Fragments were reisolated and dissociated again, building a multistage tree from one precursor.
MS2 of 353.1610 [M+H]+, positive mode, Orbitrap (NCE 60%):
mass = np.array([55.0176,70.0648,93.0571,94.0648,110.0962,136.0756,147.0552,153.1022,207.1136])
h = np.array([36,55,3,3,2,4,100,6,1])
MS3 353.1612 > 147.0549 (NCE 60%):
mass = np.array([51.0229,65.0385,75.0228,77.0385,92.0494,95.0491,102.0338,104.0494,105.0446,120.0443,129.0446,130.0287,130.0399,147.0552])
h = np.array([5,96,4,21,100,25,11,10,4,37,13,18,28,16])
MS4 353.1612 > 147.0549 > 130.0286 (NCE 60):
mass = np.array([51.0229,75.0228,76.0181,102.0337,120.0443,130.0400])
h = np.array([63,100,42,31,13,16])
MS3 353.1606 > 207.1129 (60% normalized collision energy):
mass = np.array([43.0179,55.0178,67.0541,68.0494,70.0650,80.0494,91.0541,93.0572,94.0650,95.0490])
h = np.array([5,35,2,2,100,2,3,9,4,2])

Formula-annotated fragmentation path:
C19H21N4O3+ -(C11H14N2O2)-> C8H7N2O+ -(H3N)-> C8H4NO+
C19H21N4O3+ -(C8H6N2O)-> C11H15N2O2+
{"formula": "C19H20N4O3", "smiles": "Cc1cc(C2CCCN2C(=O)CCn2cnc3ccccc3c2=O)no1"}
